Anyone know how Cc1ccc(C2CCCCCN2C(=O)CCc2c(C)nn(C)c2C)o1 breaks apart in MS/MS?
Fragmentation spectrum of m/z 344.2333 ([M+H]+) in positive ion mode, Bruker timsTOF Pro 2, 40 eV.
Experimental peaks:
strong (>30%): 123.0922 [C7H11N2+]
medium (5-30%): 98.0968 [C6H12N+] 165.1028 [C9H13N2O+]
weak (<5%): 95.0492 [C6H7O+] 111.0917 [C6H11N2+] 344.2350 [C20H30N3O2+]
